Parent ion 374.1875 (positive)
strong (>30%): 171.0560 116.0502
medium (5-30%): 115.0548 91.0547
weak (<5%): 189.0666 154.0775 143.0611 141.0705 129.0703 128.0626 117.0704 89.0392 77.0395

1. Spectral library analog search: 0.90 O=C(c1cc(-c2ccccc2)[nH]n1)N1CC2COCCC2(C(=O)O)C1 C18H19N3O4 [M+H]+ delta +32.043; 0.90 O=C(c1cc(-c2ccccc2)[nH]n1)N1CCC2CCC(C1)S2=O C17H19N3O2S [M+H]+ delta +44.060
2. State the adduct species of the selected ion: [M+H]+
3. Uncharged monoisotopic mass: 373.1790
4. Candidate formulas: C13H24FN9OS (-1.7 ppm), C23H23N3O2 (+3.2 ppm), C13H29F2N5OS2 (+5.5 ppm), C14H31NO8S (+8.5 ppm), C15H22F3N7O (-9.6 ppm); 67 CHNOPSFCl formulas within 10 ppm
5. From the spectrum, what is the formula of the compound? C23H23N3O2
6. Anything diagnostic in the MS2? 91.0547 = benzyl/tropylium
7. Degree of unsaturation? 14
8. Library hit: 5-phenyl-3-{3-phenyl-octahydropyrano[4,3-b]pyrrole-1-carbonyl}-1H-pyrazole
9. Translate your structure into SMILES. O=C(c1cc(-c2ccccc2)[nH]n1)N1CC(c2ccccc2)C2COCCC21
10. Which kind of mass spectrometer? Bruker timsTOF Pro 2
11. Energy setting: 60 eV
12. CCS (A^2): 195.9
